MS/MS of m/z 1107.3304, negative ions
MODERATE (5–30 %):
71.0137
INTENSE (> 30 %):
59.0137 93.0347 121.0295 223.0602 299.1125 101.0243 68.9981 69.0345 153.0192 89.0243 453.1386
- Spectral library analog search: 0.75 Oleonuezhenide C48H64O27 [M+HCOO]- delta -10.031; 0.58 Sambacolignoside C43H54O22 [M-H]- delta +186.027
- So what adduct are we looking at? [M+Cl]-
- State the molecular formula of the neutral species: C48H64O27
- Fragment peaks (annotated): 299.1125 C14H19O7-, 153.0192 C7H5O4-, 101.0243 C4H5O3-, 89.0243 C3H5O3-, 71.0137 C3H3O2-, 69.0345 C4H5O-, 68.9981 C3HO2-, 59.0137 C2H3O2-
- Neutral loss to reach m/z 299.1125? C34H45ClO20
- Peaks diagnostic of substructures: 59.0137 = acetate or sugar cross-ring ion
- Proposed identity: GI-3
- Top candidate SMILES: CC=C1C(OC2OC(CO)C(O)C(O)C2O)OC=C(C(=O)OC)C1CC(=O)OCC1OC(OCCc2ccc(OC(=O)CC3C(C(=O)OC)=COC(OC4OC(CO)C(O)C(O)C4O)C3=CC)cc2)C(O)C(O)C1O
- Identify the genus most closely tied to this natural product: Ligustrum
- Which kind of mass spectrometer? Orbitrap ID-X, MSn scans merged into one pseudo-MS2
- Collision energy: merged NCE 20/30/40/60
